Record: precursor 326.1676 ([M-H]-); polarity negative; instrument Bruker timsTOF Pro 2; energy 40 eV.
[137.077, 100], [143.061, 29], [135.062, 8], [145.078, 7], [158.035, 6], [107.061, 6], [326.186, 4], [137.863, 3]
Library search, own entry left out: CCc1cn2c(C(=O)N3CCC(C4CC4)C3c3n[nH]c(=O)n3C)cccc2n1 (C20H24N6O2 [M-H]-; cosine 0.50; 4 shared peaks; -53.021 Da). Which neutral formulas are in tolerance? C19H22FN3O (+0.6 ppm), C12H30N3O3PS (+1.0 ppm), C16H23F2N3O2 (-2.9 ppm), C12H19F2N9 (+5.3 ppm); 29 CHNOPSFCl formulas within 10 ppm. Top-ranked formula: C19H22FN3O. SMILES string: c1c(F)cccc1C(C)(C)C(=O)NC1CCCc2nc(C)ncc21.
